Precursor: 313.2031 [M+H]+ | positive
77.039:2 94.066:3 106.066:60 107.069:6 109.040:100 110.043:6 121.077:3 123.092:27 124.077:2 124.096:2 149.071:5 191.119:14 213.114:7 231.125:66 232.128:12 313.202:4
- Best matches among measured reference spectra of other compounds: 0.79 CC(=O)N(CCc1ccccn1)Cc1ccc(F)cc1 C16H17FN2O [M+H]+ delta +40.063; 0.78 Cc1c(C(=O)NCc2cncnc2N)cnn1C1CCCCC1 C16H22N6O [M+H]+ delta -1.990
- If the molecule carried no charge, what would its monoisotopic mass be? 312.1950
- Formulas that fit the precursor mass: C18H24N4O (+2.6 ppm), C8H25FN10S (-3.3 ppm), C10H28N6O3S (+4.7 ppm); 19 CHNOPSFCl formulas within 10 ppm
- Empirical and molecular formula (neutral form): C18H24N4O
- Determine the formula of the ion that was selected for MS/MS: C18H25N4O+
- Which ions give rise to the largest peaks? 231.125 C12H15N4O+; 109.040 C5H5N2O+; 106.066 C7H8N+
- Which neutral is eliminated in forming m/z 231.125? C6H10
- Structure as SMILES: Cc1ccc(CNC(=O)c2cnn(C3CCCCC3)c2C)cn1
- Name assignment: 1-cyclohexyl-5-methyl-N-[(6-methylpyridin-3-yl)methyl]-1H-pyrazole-4-carboxamide
- Instrument: Bruker timsTOF Pro 2
- CE: 40 eV
- Collision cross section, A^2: 189.5
